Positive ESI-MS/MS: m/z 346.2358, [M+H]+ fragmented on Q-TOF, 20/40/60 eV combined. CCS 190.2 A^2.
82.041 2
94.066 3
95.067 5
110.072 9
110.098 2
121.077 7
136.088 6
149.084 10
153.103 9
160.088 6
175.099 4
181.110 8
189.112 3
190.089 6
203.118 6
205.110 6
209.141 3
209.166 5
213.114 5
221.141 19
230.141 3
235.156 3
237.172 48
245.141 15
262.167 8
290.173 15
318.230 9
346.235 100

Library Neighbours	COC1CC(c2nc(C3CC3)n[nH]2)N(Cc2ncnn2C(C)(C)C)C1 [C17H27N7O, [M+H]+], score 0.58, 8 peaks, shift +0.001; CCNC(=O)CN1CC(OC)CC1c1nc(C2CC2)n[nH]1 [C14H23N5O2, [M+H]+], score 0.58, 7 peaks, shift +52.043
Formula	C17H27N7O
Fragments	290.173 C13H20N7O+; 237.172 C12H21N4O+; 221.141 C11H17N4O+; 149.084 C7H9N4+; 110.072 C5H8N3+
Rdbe	8
Smiles	COC1CC(c2nc(C3CC3)n[nH]2)N(Cc2cn(C(C)(C)C)nn2)C1
